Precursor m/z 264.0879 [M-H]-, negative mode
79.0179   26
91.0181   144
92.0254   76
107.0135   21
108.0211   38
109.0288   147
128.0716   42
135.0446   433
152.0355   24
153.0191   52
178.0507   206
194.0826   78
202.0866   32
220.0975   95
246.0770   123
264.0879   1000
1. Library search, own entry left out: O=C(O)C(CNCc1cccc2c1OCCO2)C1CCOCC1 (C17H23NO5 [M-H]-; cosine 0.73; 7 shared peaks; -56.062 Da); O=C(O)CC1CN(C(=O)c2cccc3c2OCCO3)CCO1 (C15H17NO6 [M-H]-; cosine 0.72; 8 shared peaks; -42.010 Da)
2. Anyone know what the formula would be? C13H15NO5
3. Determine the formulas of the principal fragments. 178.0507 C9H8NO3-; 135.0446 C8H7O2-; 109.0288 C6H5O2-
4. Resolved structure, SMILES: O=C(O)CCCNC(=O)c1cccc2c1OCCO2
5. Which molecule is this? 4-[(2,3-dihydro-1,4-benzodioxin-5-yl)formamido]butanoic acid
6. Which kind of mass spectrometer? Bruker timsTOF Pro 2
7. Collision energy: 20/40/60 eV combined
8. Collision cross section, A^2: 168.6
